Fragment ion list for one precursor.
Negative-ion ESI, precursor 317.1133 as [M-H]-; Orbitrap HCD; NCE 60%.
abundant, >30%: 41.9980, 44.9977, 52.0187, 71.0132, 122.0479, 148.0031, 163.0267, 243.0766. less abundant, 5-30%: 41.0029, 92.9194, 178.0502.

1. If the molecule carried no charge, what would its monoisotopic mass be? 318.1216
2. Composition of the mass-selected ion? C16H17N2O5-
3. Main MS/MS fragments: 243.0766 C13H11N2O3-, 178.0502 C9H8NO3-, 122.0479 C6H6N2O-, 52.0187 C3H2N-, 41.9980 CNO-
4. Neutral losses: C3H6O2 (C3H6O2 (methyl acetate or propionic acid)) to 243.0766
5. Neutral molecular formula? C16H18N2O5
6. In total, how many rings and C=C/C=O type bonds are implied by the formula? 9
7. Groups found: amide, methoxy, benzene ring
8. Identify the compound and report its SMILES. C(=O)(Nc1onc2c1CCC2)c1cc(OC)c(OC)c(OC)c1
